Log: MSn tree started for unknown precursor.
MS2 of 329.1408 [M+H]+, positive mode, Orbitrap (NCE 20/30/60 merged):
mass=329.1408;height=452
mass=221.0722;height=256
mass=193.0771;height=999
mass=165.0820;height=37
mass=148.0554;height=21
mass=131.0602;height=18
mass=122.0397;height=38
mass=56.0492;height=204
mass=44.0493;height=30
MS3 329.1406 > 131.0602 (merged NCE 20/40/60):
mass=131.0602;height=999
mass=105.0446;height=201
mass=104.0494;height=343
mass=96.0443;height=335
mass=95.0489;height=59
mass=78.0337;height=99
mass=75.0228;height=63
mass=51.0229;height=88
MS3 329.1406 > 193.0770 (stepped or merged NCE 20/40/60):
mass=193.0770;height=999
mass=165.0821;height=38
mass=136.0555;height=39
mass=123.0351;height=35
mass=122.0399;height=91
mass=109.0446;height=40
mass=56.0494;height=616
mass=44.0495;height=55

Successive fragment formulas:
C17H18FN4O2+ -(C9H11FN2O2)-> C8H7N2+
C17H18FN4O2+ -(C7H8N2O)-> C10H10FN2O+
- What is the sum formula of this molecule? C17H17FN4O2
- Give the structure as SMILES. O=C(CN1CCN(c2ccc(F)cc2)C1=O)NCc1ccccn1
